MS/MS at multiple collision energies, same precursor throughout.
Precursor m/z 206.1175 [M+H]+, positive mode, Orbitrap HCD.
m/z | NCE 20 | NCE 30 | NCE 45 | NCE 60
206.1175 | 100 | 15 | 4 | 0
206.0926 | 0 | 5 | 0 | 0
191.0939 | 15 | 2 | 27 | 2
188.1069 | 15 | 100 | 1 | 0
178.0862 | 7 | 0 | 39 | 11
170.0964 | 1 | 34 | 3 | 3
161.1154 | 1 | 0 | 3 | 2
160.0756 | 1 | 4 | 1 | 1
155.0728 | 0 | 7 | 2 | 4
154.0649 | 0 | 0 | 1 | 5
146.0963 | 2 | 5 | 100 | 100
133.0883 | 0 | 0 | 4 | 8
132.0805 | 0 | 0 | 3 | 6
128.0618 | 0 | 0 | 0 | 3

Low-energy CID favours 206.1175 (C12H16NO2+), whereas high-energy CID favours 146.0963 (C10H12N+).
Q: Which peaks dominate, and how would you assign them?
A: 191.0939 C11H13NO2+; 188.1069 C12H14NO+; 178.0862 C10H12NO2+; 170.0964 C12H12N+; 146.0963 C10H12N+
Q: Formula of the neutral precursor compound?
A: C12H15NO2
Q: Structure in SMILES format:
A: CN1CCCc2cc(CC(=O)O)ccc21
